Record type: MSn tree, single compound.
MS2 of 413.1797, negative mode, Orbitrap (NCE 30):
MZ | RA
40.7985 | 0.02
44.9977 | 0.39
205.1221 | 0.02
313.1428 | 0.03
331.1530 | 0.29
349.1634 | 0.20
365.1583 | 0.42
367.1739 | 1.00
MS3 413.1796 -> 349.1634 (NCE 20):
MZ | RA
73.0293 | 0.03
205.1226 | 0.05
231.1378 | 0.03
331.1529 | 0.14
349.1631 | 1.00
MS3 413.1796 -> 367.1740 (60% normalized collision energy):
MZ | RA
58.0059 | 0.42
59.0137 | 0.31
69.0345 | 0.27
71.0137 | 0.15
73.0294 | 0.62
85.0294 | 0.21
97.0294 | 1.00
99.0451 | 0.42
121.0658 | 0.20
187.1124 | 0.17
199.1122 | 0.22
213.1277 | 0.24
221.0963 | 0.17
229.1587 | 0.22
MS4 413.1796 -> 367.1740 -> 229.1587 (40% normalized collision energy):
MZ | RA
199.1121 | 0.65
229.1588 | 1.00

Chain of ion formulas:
C20H29O9- -(CH4O3)-> C19H25O6-
C20H29O9- -(CH2O2)-> C19H27O7- -(C3H6O6)-> C16H21O-
Which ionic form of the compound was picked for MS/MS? [M+HCOO]-. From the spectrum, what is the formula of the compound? C19H28O7. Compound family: Terpene lactones. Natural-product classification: Terpenoids > Triterpenoids > Quassinoids. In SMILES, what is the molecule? C=C1CC(O)C(O)C2(C)C1C(O)C1OC(=O)C3C(C)C(O)C(O)C2C13C. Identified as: Longilactone, delta-4(18)-Isomer, 2alpha-alcoho.
